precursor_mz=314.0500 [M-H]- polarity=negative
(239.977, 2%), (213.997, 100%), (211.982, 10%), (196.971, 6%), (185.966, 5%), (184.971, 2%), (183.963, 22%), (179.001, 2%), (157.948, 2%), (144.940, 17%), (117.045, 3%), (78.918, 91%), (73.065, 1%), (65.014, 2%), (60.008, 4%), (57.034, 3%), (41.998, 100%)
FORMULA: C12H18BrN3O2
FRAGMENTS: 213.997 C7H9BrN3-; 183.963 C6H5BrN2-; 144.940 C3H2BrN2-; 78.918 Br-; 41.998 CNO-
SMILES: CC(C)(C)OC(=O)N1CCCC1c1ncc(Br)[nH]1
INSTRUMENT: Orbitrap ID-X
COLLISION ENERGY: 60% (normalized)
